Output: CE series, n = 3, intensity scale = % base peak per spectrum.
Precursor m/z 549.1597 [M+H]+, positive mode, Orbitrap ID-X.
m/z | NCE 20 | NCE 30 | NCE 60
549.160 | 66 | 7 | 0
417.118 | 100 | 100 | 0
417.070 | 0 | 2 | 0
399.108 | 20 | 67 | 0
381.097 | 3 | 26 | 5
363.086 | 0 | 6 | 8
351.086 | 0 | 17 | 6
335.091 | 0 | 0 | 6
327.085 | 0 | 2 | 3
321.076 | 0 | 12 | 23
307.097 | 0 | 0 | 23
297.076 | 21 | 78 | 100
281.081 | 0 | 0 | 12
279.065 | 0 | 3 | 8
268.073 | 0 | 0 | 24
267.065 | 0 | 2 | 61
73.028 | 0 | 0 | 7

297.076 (C17H13O5+) becomes the base peak at high energy, while 417.118 (C21H21O9+) holds that role at low energy.
Fragments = 417.118 C21H21O9+; 399.108 C21H19O8+; 381.097 C21H17O7+; 351.086 C20H15O6+; 321.076 C19H13O5+; 297.076 C17H13O5+; 281.081 C17H13O4+; 268.073 C16H12O4+
Formula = C26H28O13
Class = Phenylpropanoids and polyketides / Isoflavonoids
Np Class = Shikimates and Phenylpropanoids; Isoflavonoids
Smiles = O=c1c(-c2ccc(O)cc2)coc2c(C3OC(COC4OCC(O)C(O)C4O)C(O)C(O)C3O)c(O)ccc12
Name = Puerarin 6''-O-xyloside
Main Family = Fabaceae
